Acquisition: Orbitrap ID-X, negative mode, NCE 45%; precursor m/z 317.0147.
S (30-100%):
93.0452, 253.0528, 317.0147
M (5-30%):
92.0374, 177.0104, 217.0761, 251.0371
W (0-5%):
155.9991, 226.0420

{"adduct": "[M-H]-", "formula": "C15H11ClN2O2S", "smiles": "O=S(=O)(Nc1cccnc1)c1ccc(Cl)c2ccccc12", "name": "4-chloro-N-pyridin-3-ylnaphthalene-1-sulfonamide"}
